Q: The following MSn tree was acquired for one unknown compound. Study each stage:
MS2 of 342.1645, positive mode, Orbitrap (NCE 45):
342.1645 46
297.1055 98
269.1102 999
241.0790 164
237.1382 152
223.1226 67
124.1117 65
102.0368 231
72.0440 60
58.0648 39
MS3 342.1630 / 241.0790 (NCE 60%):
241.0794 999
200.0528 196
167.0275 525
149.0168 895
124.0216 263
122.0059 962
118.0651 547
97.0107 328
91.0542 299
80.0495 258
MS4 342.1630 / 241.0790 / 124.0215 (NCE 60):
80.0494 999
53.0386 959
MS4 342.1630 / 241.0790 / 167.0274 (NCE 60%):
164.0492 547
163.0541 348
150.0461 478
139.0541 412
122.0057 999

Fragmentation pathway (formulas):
C19H24N3OS+, minus C5H11NO gives C14H13N2S+
Q: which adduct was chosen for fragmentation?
[M+H]+
Chemical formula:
C19H23N3OS
What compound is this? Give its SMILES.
Cc1cccc(-c2nc3c(c(SCC(=O)N(C)C)n2)CCCC3)c1
